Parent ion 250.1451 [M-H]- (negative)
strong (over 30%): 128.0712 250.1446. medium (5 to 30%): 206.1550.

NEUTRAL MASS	251.1521
CANDIDATE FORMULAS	C14H21NO3 (+0.9 ppm), C12H23F2NS (+1.8 ppm), C8H22N5O2P (+5.0 ppm), C7H18FN7O2 (+7.1 ppm); 8 CHNOPSFCl formulas within 10 ppm
FORMULA	C14H21NO3
PRECURSOR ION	C14H20NO3-
FRAGMENTS	206.1550 C13H20NO-, 128.0712 C6H10NO2-
GROUPS	carboxylic acid, amide, pyrrolidine
SMILES	CC1(C(=O)O)CCN(C(=O)CC2=CCCCC2)C1
INSTRUMENT	Bruker timsTOF Pro 2
COLLISION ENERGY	20 eV
CCS	176.1
